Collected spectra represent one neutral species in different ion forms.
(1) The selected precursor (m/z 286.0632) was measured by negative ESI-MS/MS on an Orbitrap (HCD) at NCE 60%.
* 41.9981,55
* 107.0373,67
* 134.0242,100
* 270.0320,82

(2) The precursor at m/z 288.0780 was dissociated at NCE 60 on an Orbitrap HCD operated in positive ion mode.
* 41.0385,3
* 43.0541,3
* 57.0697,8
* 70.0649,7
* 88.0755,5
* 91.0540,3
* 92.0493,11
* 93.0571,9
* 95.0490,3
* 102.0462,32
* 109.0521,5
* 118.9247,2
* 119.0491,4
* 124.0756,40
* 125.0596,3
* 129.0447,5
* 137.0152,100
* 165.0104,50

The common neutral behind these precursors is 287.0705 from 286.0632 as [M-H]-, 287.0707 from 288.0780 as [M+H]+.
Q: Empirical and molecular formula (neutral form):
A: C16H14ClNO2
Q: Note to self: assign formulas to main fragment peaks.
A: from the [M-H]- precursor, 270.0320 C15H9ClNO2-; 134.0242 C7H4NO2-; 107.0373 C6H5NO-; 41.9981 CNO-
Q: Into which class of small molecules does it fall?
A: Cinnamic acid amides
Q: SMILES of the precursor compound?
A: C(=CC(=O)Nc1cccc(OC)c1)c1ccc(Cl)cc1
